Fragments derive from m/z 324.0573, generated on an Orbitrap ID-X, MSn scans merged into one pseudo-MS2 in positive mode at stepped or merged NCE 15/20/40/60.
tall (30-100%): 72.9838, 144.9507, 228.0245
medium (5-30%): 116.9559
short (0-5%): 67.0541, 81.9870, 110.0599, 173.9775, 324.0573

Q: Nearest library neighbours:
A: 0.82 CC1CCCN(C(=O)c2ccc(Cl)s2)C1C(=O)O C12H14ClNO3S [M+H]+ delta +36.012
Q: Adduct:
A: [M+H]+
Q: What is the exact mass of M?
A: 323.0495
Q: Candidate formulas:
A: C9H17ClF2NO5P (-0.2 ppm), C14H14ClN3O2S (+1.5 ppm), C10H4F3N9O (+2.9 ppm); 45 CHNOPSFCl formulas within 5 ppm
Q: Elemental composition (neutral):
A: C14H14ClN3O2S
Q: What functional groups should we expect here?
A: amide, piperidine, thiophene, aryl chloride
Q: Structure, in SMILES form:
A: O=C(c1ccc(Cl)s1)N1CCCC(Oc2cnccn2)C1
